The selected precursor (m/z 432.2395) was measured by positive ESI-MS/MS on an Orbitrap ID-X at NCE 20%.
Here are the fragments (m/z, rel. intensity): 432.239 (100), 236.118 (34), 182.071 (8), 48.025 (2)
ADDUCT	[M+H]+
CANDIDATE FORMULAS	C25H29N5O2 (+0.2 ppm), C19H34ClF4N3O (-1.0 ppm), C15H38N5O5PS (-2.1 ppm), C19H39F2NO3S2 (-4.0 ppm), C14H31F2N7O6 (+4.3 ppm); 45 CHNOPSFCl formulas within 5 ppm
FORMULA	C25H29N5O2
FRAGMENTS	236.118 C15H14N3+; 182.071 C11H8N3+
GROUPS	amide; tertiary amine; nitrile; benzene ring; pyridine; piperidine; piperazine
SMILES	CC(=O)N1CCN(CC#CCOC2CCN(c3nc4ccccc4cc3C#N)CC2)CC1
